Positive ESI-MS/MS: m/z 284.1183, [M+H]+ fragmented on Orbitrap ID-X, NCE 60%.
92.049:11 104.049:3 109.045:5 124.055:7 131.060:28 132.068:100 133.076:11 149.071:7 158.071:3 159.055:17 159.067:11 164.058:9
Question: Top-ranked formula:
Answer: C16H14FN3O
Question: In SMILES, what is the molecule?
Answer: Cc1ccc(F)cc1NC(=O)c1ccc2c(c1)ncn2C
